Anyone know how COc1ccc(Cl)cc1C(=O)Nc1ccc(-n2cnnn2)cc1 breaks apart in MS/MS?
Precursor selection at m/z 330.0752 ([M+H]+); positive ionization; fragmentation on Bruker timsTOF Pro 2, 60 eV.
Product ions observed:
# Medium
78.041, 169.006
# Strong
125.987, 133.043, 153.981, 188.058
Ion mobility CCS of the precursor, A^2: 186.1
